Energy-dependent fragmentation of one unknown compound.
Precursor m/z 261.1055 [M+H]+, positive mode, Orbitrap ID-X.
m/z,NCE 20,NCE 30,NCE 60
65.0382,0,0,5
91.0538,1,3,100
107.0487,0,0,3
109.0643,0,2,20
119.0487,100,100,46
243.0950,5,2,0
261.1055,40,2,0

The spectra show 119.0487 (C8H7O+) as the strongest signal at low energy, with 91.0538 (C7H7+) taking its place at high energy.
1. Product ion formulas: 119.0487 C8H7O+, 91.0538 C7H7+
2. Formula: C14H16N2OS
3. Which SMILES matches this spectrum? Cc1ccccc1C(=O)Nc1ncc(C(C)C)s1
